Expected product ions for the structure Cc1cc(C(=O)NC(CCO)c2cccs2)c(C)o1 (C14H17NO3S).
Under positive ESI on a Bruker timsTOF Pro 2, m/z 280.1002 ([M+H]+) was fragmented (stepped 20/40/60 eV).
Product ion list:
strong (>30%): 97.0113 111.0268 141.0375
medium (5-30%): 77.0396 123.0269 123.0448 140.0717
weak (<5%): 97.0658
